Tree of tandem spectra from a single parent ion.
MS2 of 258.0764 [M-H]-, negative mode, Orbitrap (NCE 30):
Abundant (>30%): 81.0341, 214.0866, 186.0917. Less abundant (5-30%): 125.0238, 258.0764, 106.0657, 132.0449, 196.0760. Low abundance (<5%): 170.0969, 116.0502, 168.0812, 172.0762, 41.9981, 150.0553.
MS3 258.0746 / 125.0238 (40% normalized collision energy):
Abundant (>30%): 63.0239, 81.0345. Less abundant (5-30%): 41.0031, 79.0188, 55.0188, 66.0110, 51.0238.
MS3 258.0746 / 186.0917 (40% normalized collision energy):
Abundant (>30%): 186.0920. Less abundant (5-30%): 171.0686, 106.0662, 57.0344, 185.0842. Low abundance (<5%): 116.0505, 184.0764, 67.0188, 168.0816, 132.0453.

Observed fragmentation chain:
C14H12NO4-, minus C2O3 gives C12H12NO-
1. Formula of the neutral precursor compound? C14H13NO4
2. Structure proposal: Cc1cccc(C(=O)O)c1NC(=O)c1ccoc1C
3. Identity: 3-methyl-2-(2-methylfuran-3-amido)benzoic acid
